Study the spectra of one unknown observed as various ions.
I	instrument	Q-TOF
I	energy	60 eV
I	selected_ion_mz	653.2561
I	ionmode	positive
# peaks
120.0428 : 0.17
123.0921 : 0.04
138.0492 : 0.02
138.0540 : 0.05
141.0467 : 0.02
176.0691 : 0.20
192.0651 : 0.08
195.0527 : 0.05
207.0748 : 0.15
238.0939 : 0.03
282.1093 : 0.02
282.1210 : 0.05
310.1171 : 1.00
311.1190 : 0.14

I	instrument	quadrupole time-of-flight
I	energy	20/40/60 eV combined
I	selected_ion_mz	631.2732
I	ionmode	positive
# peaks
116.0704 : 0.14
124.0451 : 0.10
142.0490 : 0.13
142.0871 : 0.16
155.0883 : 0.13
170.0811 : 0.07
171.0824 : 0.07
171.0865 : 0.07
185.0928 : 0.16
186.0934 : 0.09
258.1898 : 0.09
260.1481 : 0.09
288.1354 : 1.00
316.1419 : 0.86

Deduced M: 315.1334 from 653.2561 as [2M+Na]+; 315.1330 from 631.2732 as [2M+H]+.
{"formula": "C15H17N5O3", "fragments": "from the [2M+Na]+ precursor, 176.0691 C8H11NNaO2+; 138.0540 C7H8NO2+; 120.0428 C5H7NNaO+", "smiles": "CC(C(=O)N1CCC(C(=O)O)C1)n1nnc(-c2ccccc2)n1", "name": "1-[2-(5-phenyl-2H-1,2,3,4-tetrazol-2-yl)propanoyl]pyrrolidine-3-carboxylic acid"}
